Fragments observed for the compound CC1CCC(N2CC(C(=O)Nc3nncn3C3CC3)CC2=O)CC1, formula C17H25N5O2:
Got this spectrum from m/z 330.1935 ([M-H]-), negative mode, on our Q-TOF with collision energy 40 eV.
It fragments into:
Mz: [248.141, 330.195, 83.037, 123.067, 290.163, 206.119, 194.120, 205.073, 166.123, 109.016, 204.065, 82.029]
rel_int: [1.00, 0.32, 0.25, 0.22, 0.20, 0.17, 0.08, 0.06, 0.06, 0.04, 0.04, 0.03]
ion: [null, "C17H24N5O2-", "C2H3N4-", "C5H7N4-", "C14H20N5O2-", "C12H16NO2-", "C11H16NO2-", "C9H9N4O2-", "C10H16NO-", "C3HN4O-", "C9H8N4O2-", "C4H4NO-"]
CCS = 189.2
